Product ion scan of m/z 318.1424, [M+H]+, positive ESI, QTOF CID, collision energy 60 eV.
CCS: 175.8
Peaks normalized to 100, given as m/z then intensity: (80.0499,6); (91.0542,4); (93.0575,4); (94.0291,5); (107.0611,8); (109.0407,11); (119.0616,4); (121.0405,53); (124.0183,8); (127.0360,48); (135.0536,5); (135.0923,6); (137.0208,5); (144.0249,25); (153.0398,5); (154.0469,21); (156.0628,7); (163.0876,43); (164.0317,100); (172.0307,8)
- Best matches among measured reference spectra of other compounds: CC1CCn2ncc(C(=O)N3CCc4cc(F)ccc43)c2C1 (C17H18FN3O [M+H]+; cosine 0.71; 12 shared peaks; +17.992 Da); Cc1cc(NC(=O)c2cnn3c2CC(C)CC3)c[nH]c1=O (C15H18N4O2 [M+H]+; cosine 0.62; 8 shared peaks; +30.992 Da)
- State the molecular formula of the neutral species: C17H17F2N3O
- Which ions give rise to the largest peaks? 164.0317 C9H4F2N+; 163.0876 C9H11N2O+; 156.0628 C8H8F2N+; 154.0469 C8H6F2N+; 144.0249 C9H3FN+; 127.0360 C7H5F2+; 121.0405 C6H5N2O+; 109.0407 C5H5N2O+
- Degrees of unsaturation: 10
- Translate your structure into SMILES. CC1CCn2ncc(C(=O)N3CCc4cc(F)c(F)cc43)c2C1
- Molecule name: 5,6-difluoro-1-{5-methyl-4H,5H,6H,7H-pyrazolo[1,5-a]pyridine-3-carbonyl}-2,3-dihydro-1H-indole
